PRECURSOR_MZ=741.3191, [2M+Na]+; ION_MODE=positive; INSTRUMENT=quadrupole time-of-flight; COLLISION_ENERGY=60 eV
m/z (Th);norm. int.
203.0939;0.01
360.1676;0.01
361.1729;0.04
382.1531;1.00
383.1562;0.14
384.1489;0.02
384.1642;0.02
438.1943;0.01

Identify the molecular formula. C22H21N3O2
What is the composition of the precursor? C44H42N6NaO4+
